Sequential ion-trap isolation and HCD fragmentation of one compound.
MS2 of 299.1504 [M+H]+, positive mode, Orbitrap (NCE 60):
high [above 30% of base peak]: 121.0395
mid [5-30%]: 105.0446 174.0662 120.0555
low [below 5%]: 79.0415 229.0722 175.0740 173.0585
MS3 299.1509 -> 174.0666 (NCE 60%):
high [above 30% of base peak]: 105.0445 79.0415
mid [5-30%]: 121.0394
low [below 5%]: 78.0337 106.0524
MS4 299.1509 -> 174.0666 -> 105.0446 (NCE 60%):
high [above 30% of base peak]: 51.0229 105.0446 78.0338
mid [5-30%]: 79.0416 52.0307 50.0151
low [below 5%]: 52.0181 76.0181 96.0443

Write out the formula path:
C16H19N4O2+ -(C7H11NO)-> C9H8N3O+
Which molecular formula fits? C16H18N4O2
SMILES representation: O=C1NCCC1(c1nc(-c2ccncc2)no1)C1CCCC1
